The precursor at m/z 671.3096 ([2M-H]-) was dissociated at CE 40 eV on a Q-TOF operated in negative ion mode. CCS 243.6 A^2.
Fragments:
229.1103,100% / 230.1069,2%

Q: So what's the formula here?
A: C19H20N4O2
Q: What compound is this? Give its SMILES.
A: CCc1cc(=O)[nH]c(-c2ccc(N(C)Cc3ccc(O)cc3)nc2)n1
